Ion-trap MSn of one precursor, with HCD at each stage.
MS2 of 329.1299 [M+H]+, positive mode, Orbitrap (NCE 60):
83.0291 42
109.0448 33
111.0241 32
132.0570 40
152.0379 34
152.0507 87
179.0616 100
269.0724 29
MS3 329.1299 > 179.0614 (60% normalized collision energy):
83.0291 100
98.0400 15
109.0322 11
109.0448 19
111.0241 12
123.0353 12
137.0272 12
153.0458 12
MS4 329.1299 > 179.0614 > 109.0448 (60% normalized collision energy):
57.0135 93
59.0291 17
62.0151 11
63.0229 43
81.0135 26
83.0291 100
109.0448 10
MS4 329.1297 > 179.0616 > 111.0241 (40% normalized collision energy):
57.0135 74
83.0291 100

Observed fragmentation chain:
C18H18FN2O3+ -(C9H10O2)-> C9H8FN2O+
From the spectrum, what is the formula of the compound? C18H17FN2O3
Compound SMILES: COc1ccc(C2CN(c3nc4ccc(F)cc4o3)CCO2)cc1
